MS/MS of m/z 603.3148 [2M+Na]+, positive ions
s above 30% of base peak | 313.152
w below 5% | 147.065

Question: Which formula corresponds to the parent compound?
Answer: C16H22N2O3
Question: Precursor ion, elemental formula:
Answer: C32H44N4NaO6+
Question: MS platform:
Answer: Bruker timsTOF Pro 2
Question: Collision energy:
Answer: 40 eV
Question: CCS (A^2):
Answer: 235.4
